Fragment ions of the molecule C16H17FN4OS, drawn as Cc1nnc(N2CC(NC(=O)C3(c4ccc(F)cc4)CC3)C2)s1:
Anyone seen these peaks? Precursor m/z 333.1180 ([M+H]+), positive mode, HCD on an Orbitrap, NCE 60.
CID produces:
(42.0337,2%)[C2H4N+] (54.0336,7%)[C3H4N+] (69.0444,3%)[C3H5N2+] (71.9899,3%) (86.0055,7%) (95.0600,4%) (99.0008,5%)[C3H3N2S+] (109.0445,6%)[C7H6F+] (113.0165,5%)[C4H5N2S+] (115.0539,31%)[C9H7+] (116.0274,4%)[C3H6N3S+] (121.0446,3%)[C8H6F+] (128.0274,6%)[C4H6N3S+] (133.0445,11%)[C9H6F+] (135.0602,100%)[C9H8F+] (154.0432,16%)[C6H8N3S+]
